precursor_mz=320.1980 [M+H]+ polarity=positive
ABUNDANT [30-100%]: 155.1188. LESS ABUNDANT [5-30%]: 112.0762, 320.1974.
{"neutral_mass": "319.1896", "candidate_formulas": "C17H25N3O3 (+3.5 ppm), C15H22FN7 (-4.2 ppm), C11H26N7O2P (+6.8 ppm), C12H25F4N3O2 (+7.6 ppm), C14H26F5NO (-8.6 ppm); 18 CHNOPSFCl formulas within 10 ppm", "formula": "C17H25N3O3", "precursor_ion": "C17H26N3O3+", "fragments": "155.1188 C8H15N2O+, 112.0762 C6H10NO+", "smiles": "COc1cccc(NC(=O)CCN(C)C2CCC(=O)N(C)C2)c1", "instrument": "Bruker timsTOF Pro 2", "collision_energy": "20 eV", "ccs": "182.6"}
